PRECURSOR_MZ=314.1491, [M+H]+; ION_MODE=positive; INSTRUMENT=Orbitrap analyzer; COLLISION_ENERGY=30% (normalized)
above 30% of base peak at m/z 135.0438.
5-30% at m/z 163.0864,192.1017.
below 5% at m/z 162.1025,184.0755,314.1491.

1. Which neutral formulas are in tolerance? C9H23N5O5S (-0.5 ppm), C17H19N3O3 (-2.6 ppm), C10H24FN5OS2 (+3.8 ppm); 17 CHNOPSFCl formulas within 5 ppm
2. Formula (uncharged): C17H19N3O3
3. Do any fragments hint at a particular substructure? 135.0438 = methylenedioxybenzyl or methoxybenzoyl
4. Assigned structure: c1ccnc(C(=O)NCCCNC(=O)c2ccccc2OC)c1
